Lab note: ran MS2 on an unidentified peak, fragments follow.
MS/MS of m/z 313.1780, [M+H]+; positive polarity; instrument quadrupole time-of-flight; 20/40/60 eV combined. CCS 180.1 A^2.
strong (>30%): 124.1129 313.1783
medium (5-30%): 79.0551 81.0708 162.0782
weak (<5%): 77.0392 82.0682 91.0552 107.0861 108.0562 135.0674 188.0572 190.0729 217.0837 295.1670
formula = C16H20N6O
smiles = O=C(Nc1cnn(-c2ncccn2)c1)C1CC2CCCCC2N1
